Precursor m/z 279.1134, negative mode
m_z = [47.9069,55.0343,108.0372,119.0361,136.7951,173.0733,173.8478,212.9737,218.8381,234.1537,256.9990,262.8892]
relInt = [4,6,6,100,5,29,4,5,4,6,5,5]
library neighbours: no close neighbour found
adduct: [M-H]-
formula: C17H16N2O2
smiles: CN(Cc1cccc(O)c1)C(=O)c1cccc2[nH]ccc12
name: N-[(3-hydroxyphenyl)methyl]-N-methyl-1H-indole-4-carboxamide
instrument: Bruker timsTOF Pro 2
collision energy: 40 eV
ccs: 168.4
